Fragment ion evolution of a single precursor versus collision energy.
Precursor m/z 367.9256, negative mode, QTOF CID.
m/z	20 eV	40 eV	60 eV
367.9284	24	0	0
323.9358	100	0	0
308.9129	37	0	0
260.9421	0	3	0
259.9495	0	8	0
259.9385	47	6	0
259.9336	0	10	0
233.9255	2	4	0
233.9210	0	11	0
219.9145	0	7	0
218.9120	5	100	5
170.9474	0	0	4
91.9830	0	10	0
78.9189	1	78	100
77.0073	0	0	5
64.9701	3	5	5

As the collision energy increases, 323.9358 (C9H11BrNO3S2-) gives way to 78.9189 (Br-) as the dominant ion.
What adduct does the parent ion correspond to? [M-H]-. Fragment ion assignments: 323.9358 C9H11BrNO3S2-, 308.9129 C8H8BrNO3S2-, 259.9385 C8H7BrNO2S-, 218.9120 C6H4BrO2S-, 78.9189 Br-. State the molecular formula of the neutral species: C10H12BrNO5S2. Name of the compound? 3-bromo-5-[(2-methanesulfinylethyl)sulfamoyl]benzoic acid. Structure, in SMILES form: O=C(O)c1cc(Br)cc(S(=O)(=O)NCCS(C)=O)c1.
